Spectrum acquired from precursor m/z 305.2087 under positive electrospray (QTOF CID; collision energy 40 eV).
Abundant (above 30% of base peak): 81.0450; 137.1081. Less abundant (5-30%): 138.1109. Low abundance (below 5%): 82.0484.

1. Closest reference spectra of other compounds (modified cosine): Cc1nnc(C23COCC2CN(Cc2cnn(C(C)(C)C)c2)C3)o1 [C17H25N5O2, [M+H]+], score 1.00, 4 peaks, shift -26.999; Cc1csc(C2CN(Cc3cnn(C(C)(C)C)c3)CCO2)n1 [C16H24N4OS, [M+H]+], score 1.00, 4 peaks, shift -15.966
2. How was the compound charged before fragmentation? [M+H]+
3. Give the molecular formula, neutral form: C15H24N6O
4. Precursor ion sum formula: C15H25N6O+
5. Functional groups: methoxy, tertiary amine, pyrrolidine, pyrazole
6. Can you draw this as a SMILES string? n1nc(C2CN(Cc3cnn(CC(C)C)c3)CC2OC)c[nH]1
